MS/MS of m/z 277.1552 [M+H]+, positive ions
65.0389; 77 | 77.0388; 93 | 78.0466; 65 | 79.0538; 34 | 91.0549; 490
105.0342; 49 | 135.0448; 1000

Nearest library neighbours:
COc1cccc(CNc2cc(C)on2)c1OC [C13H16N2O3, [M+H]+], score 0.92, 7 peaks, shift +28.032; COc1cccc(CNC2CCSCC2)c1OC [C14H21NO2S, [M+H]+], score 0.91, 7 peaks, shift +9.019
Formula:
C15H20N2O3
What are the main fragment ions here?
135.0448 C8H7O2+, 91.0549 C7H7+, 77.0388 C6H5+
List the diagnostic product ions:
91.0549 = benzyl/tropylium, 77.0388 = phenyl
Please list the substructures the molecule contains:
methoxy, benzene ring
Annotation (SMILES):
COc1cccc(CNc2cc(C(C)C)on2)c1OC
Instrument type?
Bruker timsTOF Pro 2
Which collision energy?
60 eV
Collision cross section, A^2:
164.2
